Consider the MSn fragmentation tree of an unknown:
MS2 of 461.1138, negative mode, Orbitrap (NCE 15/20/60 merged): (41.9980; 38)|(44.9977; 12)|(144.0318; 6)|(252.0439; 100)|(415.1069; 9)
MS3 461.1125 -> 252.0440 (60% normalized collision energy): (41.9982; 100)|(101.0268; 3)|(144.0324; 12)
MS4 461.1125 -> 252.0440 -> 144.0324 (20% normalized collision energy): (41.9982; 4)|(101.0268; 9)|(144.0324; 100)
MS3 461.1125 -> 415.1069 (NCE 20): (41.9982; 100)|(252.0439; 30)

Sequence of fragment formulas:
C20H21N4O7S- -(C10H11NO4)-> C10H10N3O3S- -(C2H6NO2S)-> C8H4N2O-
C20H21N4O7S- -(CH2O2)-> C19H19N4O5S-
Question: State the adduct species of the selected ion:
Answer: [M+HCOO]-
Question: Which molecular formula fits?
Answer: C19H20N4O5S
Question: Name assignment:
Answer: 5-[4-(DIMETHYLSULFAMOYL)PHENYL]-N-[(2-METHOXYPHENYL)METHYL]-1,3,4-OXADIAZOLE-2-CARBOXAMIDE
Question: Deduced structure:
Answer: COc1ccccc1CNC(=O)c1nnc(-c2ccc(S(=O)(=O)N(C)C)cc2)o1
